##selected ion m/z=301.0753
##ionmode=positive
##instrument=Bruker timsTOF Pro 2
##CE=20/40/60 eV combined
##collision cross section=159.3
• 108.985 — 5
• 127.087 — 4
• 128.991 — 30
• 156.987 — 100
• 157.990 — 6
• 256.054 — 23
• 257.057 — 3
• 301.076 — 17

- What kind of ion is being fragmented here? [M+H]+
- Name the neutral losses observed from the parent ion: CH3NO (formamide (or NH3 + CO)) to 256.054
- Write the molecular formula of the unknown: C13H14ClFN2O3
- Give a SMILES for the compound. NC(=O)C1(O)CCCN(C(=O)c2ccc(F)cc2Cl)C1
